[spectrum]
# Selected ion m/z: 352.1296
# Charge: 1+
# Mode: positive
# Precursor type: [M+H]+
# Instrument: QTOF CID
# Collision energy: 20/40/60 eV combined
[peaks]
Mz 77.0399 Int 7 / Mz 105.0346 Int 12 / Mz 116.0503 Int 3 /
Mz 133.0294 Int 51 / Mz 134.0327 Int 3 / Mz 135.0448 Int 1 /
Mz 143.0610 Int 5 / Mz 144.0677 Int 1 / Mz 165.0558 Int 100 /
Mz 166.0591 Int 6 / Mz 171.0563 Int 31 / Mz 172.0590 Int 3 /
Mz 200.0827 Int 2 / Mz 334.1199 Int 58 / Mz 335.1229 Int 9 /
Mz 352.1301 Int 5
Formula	C19H17N3O4
Groups	carboxylic acid; amide; methoxy; benzene ring; pyrazole
Name	2-methoxy-5-({[4-(1H-pyrazol-1-yl)phenyl]formamido}methyl)benzoic acid
Smiles	COc1ccc(CNC(=O)c2ccc(-n3cccn3)cc2)cc1C(=O)O
